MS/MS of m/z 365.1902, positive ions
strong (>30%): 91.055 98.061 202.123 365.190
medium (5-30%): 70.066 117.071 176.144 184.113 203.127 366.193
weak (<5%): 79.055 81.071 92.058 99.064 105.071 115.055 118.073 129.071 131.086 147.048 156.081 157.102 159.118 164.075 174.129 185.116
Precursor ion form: [M+H]+
Which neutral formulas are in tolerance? C9H24ClF3N10 (+0.9 ppm), C19H28N2O3S (+2.4 ppm), C18H33ClO3S (-2.7 ppm), C11H27ClF2N6O3 (+7.7 ppm), C17H27F3N2OS (+9.1 ppm); 57 CHNOPSFCl formulas within 10 ppm
Deduce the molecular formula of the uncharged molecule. C19H28N2O3S
Exercise: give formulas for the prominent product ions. 202.123 C13H16NO+, 184.113 C13H14N+, 176.144 C12H18N+, 131.086 C10H11+, 117.071 C9H9+, 98.061 C5H8NO+, 91.055 C7H7+, 70.066 C4H8N+
Candidate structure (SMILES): O=C(NCC1CCS(=O)(=O)CC1)N1CCCC1CCc1ccccc1
Instrument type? Bruker timsTOF Pro 2
Which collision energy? stepped 20/40/60 eV
Collision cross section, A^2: 183.4
